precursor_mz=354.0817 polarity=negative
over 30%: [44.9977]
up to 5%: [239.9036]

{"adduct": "[M+HCOO]-", "formula": "C13H10F3N5O", "smiles": "Cn1nnc2c(=O)n(Cc3ccc(C(F)(F)F)cc3)cnc21", "instrument": "Orbitrap ID-X", "collision_energy": "20% (normalized)"}
